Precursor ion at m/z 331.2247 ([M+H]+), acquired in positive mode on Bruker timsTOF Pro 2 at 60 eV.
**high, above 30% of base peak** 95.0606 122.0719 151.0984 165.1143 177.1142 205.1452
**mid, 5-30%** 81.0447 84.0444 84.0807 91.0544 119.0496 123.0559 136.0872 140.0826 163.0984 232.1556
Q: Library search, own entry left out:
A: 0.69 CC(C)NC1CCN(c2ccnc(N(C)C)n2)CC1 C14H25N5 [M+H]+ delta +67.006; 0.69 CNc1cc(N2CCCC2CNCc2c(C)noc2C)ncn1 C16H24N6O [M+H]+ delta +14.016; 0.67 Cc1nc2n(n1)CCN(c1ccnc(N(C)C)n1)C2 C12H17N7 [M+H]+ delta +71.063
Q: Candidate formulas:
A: C19H29F3O (+1.1 ppm), C17H26N6O (+1.9 ppm), C11H28F2N6O3 (-5.1 ppm); 17 CHNOPSFCl formulas within 10 ppm
Q: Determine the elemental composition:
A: C17H26N6O
Q: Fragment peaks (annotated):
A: 205.1452 C11H17N4+, 177.1142 C9H13N4+, 95.0606 C5H7N2+
Q: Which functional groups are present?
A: piperidine; pyrimidine
Q: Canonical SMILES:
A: Cc1cc(N2CCCC(c3nc(C)no3)C2)nc(N(C)C(C)C)n1
Q: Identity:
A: N,4-dimethyl-6-[3-(3-methyl-1,2,4-oxadiazol-5-yl)piperidin-1-yl]-N-(propan-2-yl)pyrimidin-2-amine
